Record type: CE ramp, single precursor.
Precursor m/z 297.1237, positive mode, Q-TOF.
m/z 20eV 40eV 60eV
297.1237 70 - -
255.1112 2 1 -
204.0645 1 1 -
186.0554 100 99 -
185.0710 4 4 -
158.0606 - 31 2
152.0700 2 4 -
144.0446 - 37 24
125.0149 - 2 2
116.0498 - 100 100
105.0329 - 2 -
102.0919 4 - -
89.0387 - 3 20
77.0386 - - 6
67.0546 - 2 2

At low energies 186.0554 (C11H8NO2+) dominates the spectrum; 116.0498 (C8H6N+) does so at high energies.
1. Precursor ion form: [M+H-NH3]+
2. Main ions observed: 186.0554 C11H8NO2+; 158.0606 C10H8NO+; 144.0446 C9H6NO+; 116.0498 C8H6N+
3. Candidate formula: C17H19N3O3
4. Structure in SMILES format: Cc1oc(-c2ccccc2)nc1C(=O)NC1CCC(C(N)=O)C1
